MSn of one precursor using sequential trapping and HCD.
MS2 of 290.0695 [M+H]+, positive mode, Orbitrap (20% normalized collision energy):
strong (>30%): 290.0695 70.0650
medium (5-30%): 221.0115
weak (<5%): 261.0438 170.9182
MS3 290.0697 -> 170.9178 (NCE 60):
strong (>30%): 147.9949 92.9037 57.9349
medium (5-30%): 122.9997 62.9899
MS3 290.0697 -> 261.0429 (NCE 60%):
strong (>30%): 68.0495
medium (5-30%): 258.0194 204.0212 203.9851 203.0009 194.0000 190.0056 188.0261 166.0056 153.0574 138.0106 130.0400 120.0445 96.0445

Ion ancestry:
C14H13ClN3O2+ -(CH3N)-> C13H10ClN2O2+
Formula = C14H12ClN3O2
Class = Organoheterocyclic compounds > Benzofurans
Smiles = O=c1nc(C2CCCN2)[nH]c2c1oc1ccc(Cl)cc12
Name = 8-chloro-2-[(2S)-pyrrolidin-2-yl]-[1]benzofuro[3,2-d]pyrimidin-4-ol
